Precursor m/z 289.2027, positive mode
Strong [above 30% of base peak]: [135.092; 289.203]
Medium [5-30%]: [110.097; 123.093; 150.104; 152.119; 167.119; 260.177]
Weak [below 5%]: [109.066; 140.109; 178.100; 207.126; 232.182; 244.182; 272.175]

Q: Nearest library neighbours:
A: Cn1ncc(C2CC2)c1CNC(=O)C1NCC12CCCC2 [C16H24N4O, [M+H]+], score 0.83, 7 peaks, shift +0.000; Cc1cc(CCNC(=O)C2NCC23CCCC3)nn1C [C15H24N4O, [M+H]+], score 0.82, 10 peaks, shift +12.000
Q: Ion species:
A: [M+H]+
Q: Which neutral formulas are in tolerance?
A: C16H24N4O (+1.4 ppm), C13H25FN4O2 (-2.5 ppm), C15H29ClN2O (-4.9 ppm), C11H24F4N4 (+5.9 ppm), C15H28O5 (+6.1 ppm); 8 CHNOPSFCl formulas within 10 ppm
Q: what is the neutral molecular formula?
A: C16H24N4O
Q: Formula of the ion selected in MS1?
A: C16H25N4O+
Q: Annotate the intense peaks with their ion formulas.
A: 260.177 C15H22N3O+, 167.119 C9H15N2O+, 152.119 C8H14N3+, 135.092 C8H11N2+, 123.093 C7H11N2+
Q: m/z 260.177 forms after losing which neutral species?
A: CH3N
Q: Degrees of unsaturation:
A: 7
Q: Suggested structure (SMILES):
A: Cn1nc(C2CC2)cc1CNC(=O)C1NCC12CCCC2
Q: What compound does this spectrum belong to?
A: N-[(3-cyclopropyl-1-methyl-1H-pyrazol-5-yl)methyl]-2-azaspiro[3.4]octane-1-carboxamide
Q: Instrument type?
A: Bruker timsTOF Pro 2
Q: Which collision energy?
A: 20 eV
Q: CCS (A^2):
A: 171.3
